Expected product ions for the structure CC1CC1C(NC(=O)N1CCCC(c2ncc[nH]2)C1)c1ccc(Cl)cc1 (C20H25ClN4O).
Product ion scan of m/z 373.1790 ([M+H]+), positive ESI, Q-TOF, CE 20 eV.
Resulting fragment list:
No.	Mass	height [%]
1	143.086	3
2	144.094	4
3	151.032	2
4	178.098	11
5	179.063	100
6	195.125	23
7	330.174	2
8	356.153	5
9	373.179	42
